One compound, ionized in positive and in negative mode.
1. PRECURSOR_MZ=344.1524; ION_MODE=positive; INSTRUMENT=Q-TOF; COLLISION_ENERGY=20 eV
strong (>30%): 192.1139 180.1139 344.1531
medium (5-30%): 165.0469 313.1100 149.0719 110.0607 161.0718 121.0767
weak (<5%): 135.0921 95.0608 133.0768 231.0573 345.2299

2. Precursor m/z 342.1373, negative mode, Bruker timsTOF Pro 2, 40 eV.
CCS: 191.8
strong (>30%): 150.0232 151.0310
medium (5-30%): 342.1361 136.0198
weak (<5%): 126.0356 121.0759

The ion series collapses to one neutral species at 343.1451 from 344.1524 as [M+H]+; 343.1446 from 342.1373 as [M-H]-.
Predicted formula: C17H18FN5O2. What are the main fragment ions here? from the [M+H]+ precursor, 313.1100 C16H14FN4O2+; 165.0469 C8H6FN2O+; 135.0921 C8H11N2+. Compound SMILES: CN1C(=O)CC(CNc2nc3cc(F)ccc3o2)C1c1cnn(C)c1.
